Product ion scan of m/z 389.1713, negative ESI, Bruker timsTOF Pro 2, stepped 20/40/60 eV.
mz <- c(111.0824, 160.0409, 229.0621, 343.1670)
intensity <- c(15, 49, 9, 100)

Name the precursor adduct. [M+HCOO]-
Formula: C19H24N2O4
For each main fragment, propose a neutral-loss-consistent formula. 343.1670 C19H23N2O4-, 229.0621 C12H9N2O3-, 160.0409 C9H6NO2-, 111.0824 C7H11O-
Observed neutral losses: CH2O2 (formic acid from the adduct) to 343.1670
SMILES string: CC1CCCCC1OCCNC(=O)c1ccc2c(c1)C(=O)N(C)C2=O
State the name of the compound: 2-methyl-N-{2-[(2-methylcyclohexyl)oxy]ethyl}-1,3-dioxo-2,3-dihydro-1H-isoindole-5-carboxamide
